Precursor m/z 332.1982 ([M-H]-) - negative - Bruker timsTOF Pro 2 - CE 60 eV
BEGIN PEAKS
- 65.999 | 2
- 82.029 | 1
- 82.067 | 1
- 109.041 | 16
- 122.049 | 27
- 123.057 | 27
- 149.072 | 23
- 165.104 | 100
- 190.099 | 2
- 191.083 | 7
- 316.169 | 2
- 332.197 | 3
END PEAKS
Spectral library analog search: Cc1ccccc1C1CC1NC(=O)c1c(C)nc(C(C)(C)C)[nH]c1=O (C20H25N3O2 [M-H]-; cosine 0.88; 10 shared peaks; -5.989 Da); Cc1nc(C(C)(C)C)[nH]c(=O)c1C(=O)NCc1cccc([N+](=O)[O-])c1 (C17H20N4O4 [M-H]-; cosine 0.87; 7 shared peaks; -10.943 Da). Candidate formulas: C18H27N3O3 (+0.7 ppm), C11H27N9OS (-1.4 ppm), C13H28ClN7O (+3.3 ppm), C12H28N7O2P (+3.8 ppm), C16H32NO4P (-4.3 ppm); 16 CHNOPSFCl formulas within 10 ppm. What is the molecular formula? C18H27N3O3. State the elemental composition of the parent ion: C18H26N3O3-. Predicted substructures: amide; pyrimidine. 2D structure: Cc1nc(C(C)(C)C)[nH]c(=O)c1C(=O)NC1CCCC2OCCC12.
